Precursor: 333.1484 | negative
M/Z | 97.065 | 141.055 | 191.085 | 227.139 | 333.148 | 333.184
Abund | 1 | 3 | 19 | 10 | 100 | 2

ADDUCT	[M-H]-
CANDIDATE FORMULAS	C17H22F4O2 (+0.3 ppm), C14H26N2O5S (-1.7 ppm), C12H23ClF4N4 (+2.8 ppm), C10H20ClFN10 (+3.5 ppm); 24 CHNOPSFCl formulas within 5 ppm
FORMULA	C14H26N2O5S
SMILES	CCCS(=O)(=O)N1CCN(C(=O)CC(C)(C)CC(=O)O)CC1
INSTRUMENT	Orbitrap ID-X
COLLISION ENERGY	NCE 20%
